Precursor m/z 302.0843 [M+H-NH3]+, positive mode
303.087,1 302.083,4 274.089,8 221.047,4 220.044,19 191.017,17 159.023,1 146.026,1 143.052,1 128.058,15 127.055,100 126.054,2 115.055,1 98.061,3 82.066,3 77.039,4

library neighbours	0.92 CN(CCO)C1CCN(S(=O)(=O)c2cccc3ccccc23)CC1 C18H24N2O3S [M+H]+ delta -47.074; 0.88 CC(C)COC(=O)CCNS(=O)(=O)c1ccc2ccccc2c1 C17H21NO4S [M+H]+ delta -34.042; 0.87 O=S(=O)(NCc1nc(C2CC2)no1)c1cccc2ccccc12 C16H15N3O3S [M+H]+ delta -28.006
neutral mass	318.1038
formula	C16H18N2O3S
neutral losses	CO (carbon monoxide) to 274.089
diagnostic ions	77.039 = phenyl
smiles	NC(=O)C1CCN(S(=O)(=O)c2cccc3ccccc23)CC1
instrument	Bruker timsTOF Pro 2
collision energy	20/40/60 eV combined
ccs	160.7
